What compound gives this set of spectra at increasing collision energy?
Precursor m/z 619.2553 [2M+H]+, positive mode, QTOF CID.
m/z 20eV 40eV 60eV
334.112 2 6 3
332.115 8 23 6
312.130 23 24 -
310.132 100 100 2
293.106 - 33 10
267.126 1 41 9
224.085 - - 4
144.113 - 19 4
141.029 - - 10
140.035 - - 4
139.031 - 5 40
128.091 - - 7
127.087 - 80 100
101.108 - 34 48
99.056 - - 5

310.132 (C15H21ClN3O2+) is most intense at low collision energy but is overtaken by 127.087 (C6H11N2O+) at high collision energy.
Question: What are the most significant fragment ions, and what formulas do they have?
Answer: 310.132 C15H21ClN3O2+, 293.106 C15H18ClN2O2+, 267.126 C14H20ClN2O+, 144.113 C6H14N3O+, 139.031 C8H8Cl+, 127.087 C6H11N2O+, 101.108 C5H13N2+
Question: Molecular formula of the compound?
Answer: C15H20ClN3O2
Question: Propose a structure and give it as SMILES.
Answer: Clc1c(C)cccc1CC(=O)N1CCCN(C(N)=O)CC1
Question: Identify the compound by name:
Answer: 4-[2-(2-chloro-3-methylphenyl)acetyl]-1,4-diazepane-1-carboxamide
